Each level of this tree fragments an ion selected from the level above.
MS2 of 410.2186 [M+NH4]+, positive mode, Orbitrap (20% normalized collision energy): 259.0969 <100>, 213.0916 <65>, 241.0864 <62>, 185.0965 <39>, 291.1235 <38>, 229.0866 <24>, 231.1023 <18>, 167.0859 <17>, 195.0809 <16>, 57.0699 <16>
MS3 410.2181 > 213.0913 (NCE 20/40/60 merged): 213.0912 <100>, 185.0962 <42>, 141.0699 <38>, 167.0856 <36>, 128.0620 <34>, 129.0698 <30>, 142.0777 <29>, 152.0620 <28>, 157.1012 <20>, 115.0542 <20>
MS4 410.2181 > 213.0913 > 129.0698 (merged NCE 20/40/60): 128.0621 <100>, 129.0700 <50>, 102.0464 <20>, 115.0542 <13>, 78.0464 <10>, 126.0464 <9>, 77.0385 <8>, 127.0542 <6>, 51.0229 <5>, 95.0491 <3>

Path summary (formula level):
C21H32NO7+ -(C7H19NO5)-> C14H13O2+
FORMULA	C21H28O7
CLASS	Lipids and lipid-like molecules > Prenol lipids > Terpene lactones
SMILES	O=C(OC1C(OC)C(C=O)=CCCC(CO)=CC2OC(=O)C(=C)C21)C(C)CC
REPORTED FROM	Lecocarpus lecocarpoides, Acanthospermum hispidum
